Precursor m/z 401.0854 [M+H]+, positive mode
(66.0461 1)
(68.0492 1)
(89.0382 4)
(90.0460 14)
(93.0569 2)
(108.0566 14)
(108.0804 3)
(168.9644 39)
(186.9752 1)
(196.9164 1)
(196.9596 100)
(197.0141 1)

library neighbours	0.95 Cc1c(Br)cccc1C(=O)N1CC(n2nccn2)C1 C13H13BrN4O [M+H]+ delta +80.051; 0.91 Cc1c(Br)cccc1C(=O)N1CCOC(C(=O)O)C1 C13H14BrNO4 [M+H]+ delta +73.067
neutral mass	400.0786
formula	C20H21BrN2O2
fragments	196.9596 C8H6BrO+, 168.9644 C7H6Br+, 90.0460 C7H6+, 89.0382 C7H5+
smiles	Cc1ccc(Br)c(C(=O)N2CCC(C(=O)N(C)c3ccccc3)C2)c1
instrument	Orbitrap ID-X
collision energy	NCE 60
